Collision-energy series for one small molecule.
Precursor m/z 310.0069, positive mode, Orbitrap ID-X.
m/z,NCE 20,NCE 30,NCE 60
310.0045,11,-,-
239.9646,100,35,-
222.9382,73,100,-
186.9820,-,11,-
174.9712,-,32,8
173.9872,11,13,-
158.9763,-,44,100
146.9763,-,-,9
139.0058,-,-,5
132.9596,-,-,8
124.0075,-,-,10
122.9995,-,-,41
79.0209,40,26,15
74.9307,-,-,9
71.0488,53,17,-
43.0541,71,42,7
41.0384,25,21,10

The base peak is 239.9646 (C7H8Cl2NO2S+) when the collision energy is low and 158.9763 (C7H5Cl2+) when it is high.
- Ion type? [M+H]+
- Neutral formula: C11H13Cl2NO3S
- Annotated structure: Cc1ccc(Cl)c(S(=O)(=O)NC(=O)C(C)C)c1Cl
